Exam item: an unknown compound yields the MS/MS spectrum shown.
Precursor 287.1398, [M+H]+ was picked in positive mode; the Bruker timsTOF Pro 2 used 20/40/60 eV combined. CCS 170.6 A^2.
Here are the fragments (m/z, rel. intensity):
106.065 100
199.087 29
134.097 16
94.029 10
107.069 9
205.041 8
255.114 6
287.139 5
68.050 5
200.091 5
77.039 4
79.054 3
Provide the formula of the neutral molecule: C16H18N2O3. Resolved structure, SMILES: C(c1ccc(NC(=O)c2ccc[nH]2)cc1)C(C)C(=O)OC.
